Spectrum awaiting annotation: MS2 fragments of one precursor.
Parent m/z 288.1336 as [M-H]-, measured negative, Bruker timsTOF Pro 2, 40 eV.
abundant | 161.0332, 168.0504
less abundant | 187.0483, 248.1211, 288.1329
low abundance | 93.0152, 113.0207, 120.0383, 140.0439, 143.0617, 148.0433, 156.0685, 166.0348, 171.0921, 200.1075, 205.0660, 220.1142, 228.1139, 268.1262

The [M-H]- assignment implies a neutral mass of 288.1336 + 1.0073 = 289.1409 Da.
10 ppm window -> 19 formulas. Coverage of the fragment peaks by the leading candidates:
C13H18F3N3O +2.4 ppm, 88%
C11H15N9O +3.2 ppm, 88%
C11H23N5S2 +4.8 ppm, 82%
C8H21F2N5O2S +8.6 ppm, 87%
Spectrum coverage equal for C13H18F3N3O and C11H15N9O. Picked C13H18F3N3O, +2.4 ppm, RDBE 5.
Assigned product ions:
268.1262 C13H16F2N3O-, loss of hydrogen fluoride (FH)
248.1211 C13H15FN3O-, loss of F2H2
187.0483 C8H6F3N2-, loss of C5H11NO
168.0504 C8H6F2N2-, loss of C5H11FNO
161.0332 C6H4F3N2-, loss of C7H13NO
Substructures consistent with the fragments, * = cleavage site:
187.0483 *C1CCc2[nH]nc(C(F)(F)F)c2C1
With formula C13H18F3N3O, the structure that explains the spectrum is CC(C)N(C)C(=O)C1CCc2[nH]nc(C(F)(F)F)c2C1.
